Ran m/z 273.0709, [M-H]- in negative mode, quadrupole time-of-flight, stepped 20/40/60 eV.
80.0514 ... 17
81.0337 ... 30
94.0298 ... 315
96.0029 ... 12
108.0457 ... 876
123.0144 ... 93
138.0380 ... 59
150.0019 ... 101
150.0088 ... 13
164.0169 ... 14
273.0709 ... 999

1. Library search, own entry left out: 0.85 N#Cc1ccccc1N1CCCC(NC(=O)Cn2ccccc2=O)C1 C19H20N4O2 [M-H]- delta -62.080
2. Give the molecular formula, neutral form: C14H14N2O2S
3. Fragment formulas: 150.0019 C7H4NOS-, 108.0457 C6H6NO-, 94.0298 C5H4NO-
4. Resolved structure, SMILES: CSc1cccc(NC(=O)Cn2ccccc2=O)c1
